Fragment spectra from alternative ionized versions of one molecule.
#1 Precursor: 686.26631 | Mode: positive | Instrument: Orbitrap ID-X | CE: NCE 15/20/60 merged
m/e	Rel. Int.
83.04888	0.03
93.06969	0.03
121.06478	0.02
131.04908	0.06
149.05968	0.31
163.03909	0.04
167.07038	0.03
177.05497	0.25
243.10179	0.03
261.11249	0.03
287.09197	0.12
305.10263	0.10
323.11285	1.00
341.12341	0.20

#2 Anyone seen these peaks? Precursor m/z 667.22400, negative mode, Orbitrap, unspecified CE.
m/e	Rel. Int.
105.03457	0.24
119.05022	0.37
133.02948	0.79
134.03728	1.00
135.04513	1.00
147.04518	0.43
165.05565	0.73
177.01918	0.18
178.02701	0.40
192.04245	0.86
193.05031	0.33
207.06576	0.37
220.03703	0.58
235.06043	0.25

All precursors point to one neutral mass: 668.2325 from 686.26631 as [M+NH4]+, 668.2313 from 667.22400 as [M-H]-.
Question: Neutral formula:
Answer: C31H40O16
Question: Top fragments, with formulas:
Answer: from the [M+NH4]+ precursor, 341.12341 C16H21O8+, 323.11285 C16H19O7+, 287.09197 C16H15O5+, 177.05497 C10H9O3+, 149.05968 C9H9O2+
Question: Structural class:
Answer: Terpene glycosides
Question: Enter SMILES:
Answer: COc1ccc(C=CC(=O)OC2C(C)OC(OC3C=C(CO)C4C(OC5OC(CO)C(O)C(O)C5O)OC=CC34)C(O)C2O)cc1O
Question: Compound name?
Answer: Scropheanoside I
